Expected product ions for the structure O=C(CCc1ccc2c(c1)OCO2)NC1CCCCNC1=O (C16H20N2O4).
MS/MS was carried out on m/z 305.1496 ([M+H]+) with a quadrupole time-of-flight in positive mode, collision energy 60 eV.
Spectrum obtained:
84.0810 <100> | 135.0444 <85> | 77.0387 <14> | 105.0339 <9> | 79.0544 <3> | 91.0553 <3> | 129.1019 <2> | 111.0924 <2>
Ion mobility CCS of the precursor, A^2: 166.5
